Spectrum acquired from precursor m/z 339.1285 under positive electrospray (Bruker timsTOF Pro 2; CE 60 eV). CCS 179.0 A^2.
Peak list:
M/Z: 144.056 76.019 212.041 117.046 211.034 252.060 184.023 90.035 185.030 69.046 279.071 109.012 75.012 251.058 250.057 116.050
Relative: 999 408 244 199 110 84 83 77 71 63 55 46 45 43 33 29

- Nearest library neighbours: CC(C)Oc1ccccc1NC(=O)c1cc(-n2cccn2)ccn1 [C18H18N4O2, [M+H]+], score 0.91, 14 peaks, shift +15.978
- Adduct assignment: [M+H]+
- Which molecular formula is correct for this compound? C18H18N4OS
- Assign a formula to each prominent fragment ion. 279.071 C15H11N4S+, 212.041 C12H8N2S+, 211.034 C12H7N2S+, 144.056 C8H6N3+, 109.012 C6H5S+, 90.035 C6H4N+, 76.019 C5H2N+, 69.046 C3H5N2+
- Predicted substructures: amide, thioether, benzene ring, pyridine, pyrazole
- Identified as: N-[2-(propan-2-ylsulfanyl)phenyl]-4-(1H-pyrazol-1-yl)pyridine-2-carboxamide
- Top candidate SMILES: CC(C)Sc1ccccc1NC(=O)c1cc(-n2cccn2)ccn1
